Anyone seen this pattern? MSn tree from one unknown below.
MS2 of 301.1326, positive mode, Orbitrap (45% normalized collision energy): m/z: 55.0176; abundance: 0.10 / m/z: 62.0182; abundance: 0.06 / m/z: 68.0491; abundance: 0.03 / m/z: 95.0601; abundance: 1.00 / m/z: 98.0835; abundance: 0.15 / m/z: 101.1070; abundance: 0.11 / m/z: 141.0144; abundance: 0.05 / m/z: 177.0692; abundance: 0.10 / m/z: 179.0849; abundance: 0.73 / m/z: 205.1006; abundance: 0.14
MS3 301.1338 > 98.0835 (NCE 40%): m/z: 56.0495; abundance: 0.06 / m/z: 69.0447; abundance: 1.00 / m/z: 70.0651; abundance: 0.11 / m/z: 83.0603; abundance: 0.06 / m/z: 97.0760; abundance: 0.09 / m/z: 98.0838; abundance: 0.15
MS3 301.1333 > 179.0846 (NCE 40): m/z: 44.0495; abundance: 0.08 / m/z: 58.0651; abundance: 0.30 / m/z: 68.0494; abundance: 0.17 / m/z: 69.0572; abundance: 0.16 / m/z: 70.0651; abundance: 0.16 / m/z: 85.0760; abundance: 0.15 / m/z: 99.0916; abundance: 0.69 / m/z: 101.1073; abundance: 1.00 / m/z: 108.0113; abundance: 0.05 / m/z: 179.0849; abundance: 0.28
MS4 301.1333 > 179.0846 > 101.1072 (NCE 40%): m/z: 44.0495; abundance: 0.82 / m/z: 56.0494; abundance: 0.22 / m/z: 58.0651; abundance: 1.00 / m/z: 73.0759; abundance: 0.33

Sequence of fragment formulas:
C12H21N4O3S+ -(C7H11N2O3S)-> C5H10N2+
C12H21N4O3S+ -(C6H6N2O)-> C6H15N2O2S+ -(CH2O2S)-> C5H13N2+
{"adduct": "[M+H]+", "formula": "C12H20N4O3S", "smiles": "CC(C(=O)N1CCCN(S(C)(=O)=O)CC1)n1cccn1"}
